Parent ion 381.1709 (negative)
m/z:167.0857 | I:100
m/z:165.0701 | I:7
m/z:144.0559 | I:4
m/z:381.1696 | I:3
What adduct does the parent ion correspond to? [M-H]-
Deduce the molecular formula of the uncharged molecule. C24H22N4O
MS2 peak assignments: 167.0857 C13H11-, 165.0701 C13H9-, 144.0559 C8H6N3-
Which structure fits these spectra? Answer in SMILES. O=C(NCCn1cc(-c2cccnc2)cn1)C(c1ccccc1)c1ccccc1
Which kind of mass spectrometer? Orbitrap ID-X
CE: NCE 15/20/60 merged
